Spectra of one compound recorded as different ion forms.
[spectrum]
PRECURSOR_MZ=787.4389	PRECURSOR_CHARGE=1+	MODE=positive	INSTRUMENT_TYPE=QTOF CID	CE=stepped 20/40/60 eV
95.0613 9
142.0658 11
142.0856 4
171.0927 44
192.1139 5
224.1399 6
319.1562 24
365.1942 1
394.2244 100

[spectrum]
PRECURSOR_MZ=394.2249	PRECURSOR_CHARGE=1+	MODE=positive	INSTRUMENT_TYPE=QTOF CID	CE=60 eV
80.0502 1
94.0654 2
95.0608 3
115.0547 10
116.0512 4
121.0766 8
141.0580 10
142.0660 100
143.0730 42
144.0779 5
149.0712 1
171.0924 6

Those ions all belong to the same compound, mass 393.2158 from 787.4389 as [2M+H]+, 393.2176 from 394.2249 as [M+H]+.
Q: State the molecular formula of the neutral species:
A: C22H27N5O2
Q: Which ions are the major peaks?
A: from the [M+H]+ precursor, 171.0924 C11H11N2+; 142.0660 C10H8N+; 141.0580 C10H7N+; 121.0766 C7H9N2+; 116.0512 C8H6N+
Q: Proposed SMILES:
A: COCCN1C(=O)CC(CNCc2ccc3ncccc3c2)C1c1cnn(C)c1
